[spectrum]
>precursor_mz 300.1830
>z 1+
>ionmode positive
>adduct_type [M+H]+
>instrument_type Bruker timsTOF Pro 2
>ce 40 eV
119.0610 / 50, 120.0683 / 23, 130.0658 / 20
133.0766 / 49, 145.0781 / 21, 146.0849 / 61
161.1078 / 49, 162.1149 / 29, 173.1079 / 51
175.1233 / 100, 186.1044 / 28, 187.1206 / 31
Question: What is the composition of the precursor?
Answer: C16H22N5O+
Question: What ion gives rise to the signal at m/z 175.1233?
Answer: C11H15N2+
Question: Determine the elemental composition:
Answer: C16H21N5O
Question: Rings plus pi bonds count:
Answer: 9
Question: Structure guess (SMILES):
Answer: CC(=O)N1CC(C)CN(Cc2cnnn2C)c2ccccc21
